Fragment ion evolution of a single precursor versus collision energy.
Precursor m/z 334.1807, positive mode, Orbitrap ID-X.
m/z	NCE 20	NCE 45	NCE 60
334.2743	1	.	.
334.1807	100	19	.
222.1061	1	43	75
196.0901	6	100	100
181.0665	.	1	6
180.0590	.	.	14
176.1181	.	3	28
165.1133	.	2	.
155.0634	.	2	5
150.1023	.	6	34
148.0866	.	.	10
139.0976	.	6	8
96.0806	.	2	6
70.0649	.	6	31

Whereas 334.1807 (C15H24N7S+) is the most intense fragment under gentle conditions, 196.0901 (C9H14N3S+) prevails under harsh ones.
1. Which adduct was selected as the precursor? [M+H]+
2. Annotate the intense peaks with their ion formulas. 222.1061 C11H16N3S+; 196.0901 C9H14N3S+; 180.0590 C8H10N3S+; 176.1181 C10H14N3+; 150.1023 C8H12N3+; 148.0866 C8H10N3+; 70.0649 C4H8N+
3. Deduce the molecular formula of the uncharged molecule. C15H23N7S
4. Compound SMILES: CCc1cc(N2CCN(CCn3nccn3)CC2)nc(SC)n1
